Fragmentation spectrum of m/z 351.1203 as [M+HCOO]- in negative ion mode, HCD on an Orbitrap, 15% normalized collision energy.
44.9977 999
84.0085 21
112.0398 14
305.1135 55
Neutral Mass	306.1216
Candidate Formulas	C21H16F2 (+0.3 ppm), C11H14F4N6 (+1.6 ppm), C15H18N2O5 (+1.7 ppm), C8H15F5N6O (-2.1 ppm), C11H22F3O4P (+4.3 ppm); 22 CHNOPSFCl formulas within 5 ppm
Formula	C15H18N2O5
Precursor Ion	C16H19N2O7-
Fragments	305.1135 C15H17N2O5-, 44.9977 CHO2-
Smiles	COc1ccc(CNC(=O)N2CC3CC2C(=O)O3)cc1OC
